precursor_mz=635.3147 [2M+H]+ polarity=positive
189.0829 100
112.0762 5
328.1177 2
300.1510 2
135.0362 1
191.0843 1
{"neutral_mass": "317.1540", "formula": "C17H20FN3O2", "fragments": "112.0762 C6H10NO+", "smiles": "C1C(C(=O)NC(C)c2ccc(-n3cccn3)c(F)c2)CC1(C)O", "instrument": "Bruker timsTOF Pro 2", "collision_energy": "60 eV", "ccs": "229.3"}
